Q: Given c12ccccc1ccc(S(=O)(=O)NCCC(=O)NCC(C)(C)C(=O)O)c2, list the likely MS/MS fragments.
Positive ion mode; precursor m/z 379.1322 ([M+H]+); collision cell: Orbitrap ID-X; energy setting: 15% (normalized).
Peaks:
**Moderate, 5-30%** 72.0805 [C4H10N+]	220.0430 [C11H10NO2S+]	379.1320 [C18H23N2O5S+]
**Intense, 30-100%** 333.1268 [C17H21N2O3S+]	361.1214 [C18H21N2O4S+]
